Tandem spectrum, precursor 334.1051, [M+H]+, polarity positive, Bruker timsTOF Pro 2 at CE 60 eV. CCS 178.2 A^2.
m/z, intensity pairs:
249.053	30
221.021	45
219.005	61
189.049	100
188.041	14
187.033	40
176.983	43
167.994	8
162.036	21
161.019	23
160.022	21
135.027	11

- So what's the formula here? C16H19N3OS2
- Connectivity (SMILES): CC(Sc1ncnc2sc3c(c12)CCCC3)C(=O)NC1CC1
